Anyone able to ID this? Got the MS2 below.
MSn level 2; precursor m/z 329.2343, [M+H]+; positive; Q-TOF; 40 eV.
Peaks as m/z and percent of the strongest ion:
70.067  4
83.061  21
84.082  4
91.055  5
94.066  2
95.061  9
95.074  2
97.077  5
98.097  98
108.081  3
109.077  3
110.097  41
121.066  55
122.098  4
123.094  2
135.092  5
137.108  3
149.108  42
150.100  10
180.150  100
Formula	C19H28N4O
Groups	methoxy, secondary amine, tertiary amine, benzene ring, piperidine, imidazole
Smiles	COc1cccc(CNCC2CCCN(C)C2c2cncn2C)c1
Name	[(3-methoxyphenyl)methyl]({[(2R,3S)-1-methyl-2-(1-methyl-1H-imidazol-5-yl)piperidin-3-yl]methyl})amine
